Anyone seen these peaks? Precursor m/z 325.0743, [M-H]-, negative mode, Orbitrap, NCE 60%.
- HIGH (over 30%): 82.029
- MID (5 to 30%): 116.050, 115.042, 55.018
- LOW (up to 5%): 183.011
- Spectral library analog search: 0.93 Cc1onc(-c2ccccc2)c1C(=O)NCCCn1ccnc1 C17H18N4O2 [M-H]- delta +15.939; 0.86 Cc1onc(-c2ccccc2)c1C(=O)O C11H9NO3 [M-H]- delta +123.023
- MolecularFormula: C18H15ClN2O2
- What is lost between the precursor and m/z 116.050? C10H8ClNO2
- Predicted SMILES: Cc1onc(-c2ccccc2)c1C(=O)NCc1ccc(Cl)cc1
- Compound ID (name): N-(4-chlorobenzyl)-5-methyl-3-phenyl-4-isoxazolecarboxamide
